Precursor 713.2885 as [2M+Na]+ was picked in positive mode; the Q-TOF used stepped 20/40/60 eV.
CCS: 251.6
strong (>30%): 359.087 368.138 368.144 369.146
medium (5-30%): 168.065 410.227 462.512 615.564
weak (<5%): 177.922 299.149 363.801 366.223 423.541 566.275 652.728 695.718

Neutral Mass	345.1511
Formula	C18H23N3O2S
